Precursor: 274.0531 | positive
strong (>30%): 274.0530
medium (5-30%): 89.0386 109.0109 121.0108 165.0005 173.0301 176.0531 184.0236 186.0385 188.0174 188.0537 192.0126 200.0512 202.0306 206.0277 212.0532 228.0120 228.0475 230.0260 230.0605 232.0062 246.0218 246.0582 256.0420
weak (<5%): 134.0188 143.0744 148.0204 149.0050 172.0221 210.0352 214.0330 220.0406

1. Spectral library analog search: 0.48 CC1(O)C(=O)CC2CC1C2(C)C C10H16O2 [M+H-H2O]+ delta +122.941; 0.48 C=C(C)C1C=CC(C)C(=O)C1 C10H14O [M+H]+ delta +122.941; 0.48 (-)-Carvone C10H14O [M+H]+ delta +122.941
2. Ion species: [M+H-CH3OH]+
3. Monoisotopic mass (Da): 305.0722
4. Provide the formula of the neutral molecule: C15H15NO4S
5. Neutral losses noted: C2H4 (ethylene) to 246.0218
6. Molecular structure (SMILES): c1(NC(=O)C2(OC)CCC2)ccc2sc(C(=O)O)cc2c1
7. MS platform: Bruker timsTOF Pro 2
8. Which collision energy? stepped 20/40/60 eV
9. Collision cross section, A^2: 162.9
